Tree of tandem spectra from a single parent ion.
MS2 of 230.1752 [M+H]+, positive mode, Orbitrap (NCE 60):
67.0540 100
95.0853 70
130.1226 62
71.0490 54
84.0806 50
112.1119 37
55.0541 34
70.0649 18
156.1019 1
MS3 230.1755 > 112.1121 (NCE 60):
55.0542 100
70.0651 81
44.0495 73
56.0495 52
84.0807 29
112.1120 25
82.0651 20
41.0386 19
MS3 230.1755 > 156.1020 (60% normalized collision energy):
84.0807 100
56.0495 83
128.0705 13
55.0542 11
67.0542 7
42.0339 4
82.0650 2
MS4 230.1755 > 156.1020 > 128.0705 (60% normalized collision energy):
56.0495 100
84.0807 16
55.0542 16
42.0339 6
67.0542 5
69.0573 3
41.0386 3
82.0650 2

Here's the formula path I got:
C12H24NO3+ -(C5H10O3)-> C7H14N+
C12H24NO3+ -(C4H10O)-> C8H14NO2+ -(C2H4)-> C6H10NO2+
Q: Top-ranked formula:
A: C12H23NO3
Q: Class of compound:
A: Organoheterocyclic compounds > Piperidines > Piperidinecarboxylic acids and derivatives
Q: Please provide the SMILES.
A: C1CCN(C(=O)OC(C)CC)C(CCO)C1
Q: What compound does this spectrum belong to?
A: Icaridin
